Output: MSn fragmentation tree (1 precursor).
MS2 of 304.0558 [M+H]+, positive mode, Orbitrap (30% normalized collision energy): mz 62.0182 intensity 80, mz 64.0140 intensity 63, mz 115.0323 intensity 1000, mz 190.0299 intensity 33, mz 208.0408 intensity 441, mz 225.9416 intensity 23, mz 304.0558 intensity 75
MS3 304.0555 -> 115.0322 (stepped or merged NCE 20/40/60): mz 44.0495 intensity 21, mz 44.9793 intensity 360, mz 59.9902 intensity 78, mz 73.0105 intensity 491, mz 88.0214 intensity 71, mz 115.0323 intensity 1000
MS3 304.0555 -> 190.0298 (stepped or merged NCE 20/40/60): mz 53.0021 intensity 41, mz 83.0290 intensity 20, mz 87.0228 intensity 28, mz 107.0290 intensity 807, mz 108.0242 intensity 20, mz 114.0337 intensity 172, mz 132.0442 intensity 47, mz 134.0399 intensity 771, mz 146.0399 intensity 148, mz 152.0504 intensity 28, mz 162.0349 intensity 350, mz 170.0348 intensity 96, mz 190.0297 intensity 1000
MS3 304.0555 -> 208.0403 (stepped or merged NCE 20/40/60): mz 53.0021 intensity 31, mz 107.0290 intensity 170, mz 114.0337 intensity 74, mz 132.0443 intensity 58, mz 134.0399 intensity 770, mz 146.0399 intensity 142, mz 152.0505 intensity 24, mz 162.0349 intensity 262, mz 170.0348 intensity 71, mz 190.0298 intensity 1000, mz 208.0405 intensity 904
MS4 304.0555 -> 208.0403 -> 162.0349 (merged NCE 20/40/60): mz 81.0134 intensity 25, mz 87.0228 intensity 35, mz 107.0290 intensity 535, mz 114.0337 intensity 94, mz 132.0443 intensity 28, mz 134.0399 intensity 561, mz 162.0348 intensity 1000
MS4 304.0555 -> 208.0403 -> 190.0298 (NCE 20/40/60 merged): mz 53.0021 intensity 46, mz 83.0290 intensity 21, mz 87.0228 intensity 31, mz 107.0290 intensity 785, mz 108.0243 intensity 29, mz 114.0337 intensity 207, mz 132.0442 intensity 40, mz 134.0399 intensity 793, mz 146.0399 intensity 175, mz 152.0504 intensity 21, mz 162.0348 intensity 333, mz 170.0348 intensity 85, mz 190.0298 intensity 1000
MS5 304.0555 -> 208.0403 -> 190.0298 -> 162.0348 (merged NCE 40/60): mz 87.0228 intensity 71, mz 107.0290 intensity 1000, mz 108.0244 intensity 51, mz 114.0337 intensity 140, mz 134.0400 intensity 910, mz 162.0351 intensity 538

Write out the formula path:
C14H11FN3O2S+ -(C10H4FNO2)-> C4H7N2S+
C14H11FN3O2S+ -(C4H6N2S)-> C10H5FNO2+
What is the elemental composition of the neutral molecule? C14H10FN3O2S. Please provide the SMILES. Cc1cnc(NC(=O)c2c[nH]c3c(F)cccc3c2=O)s1.
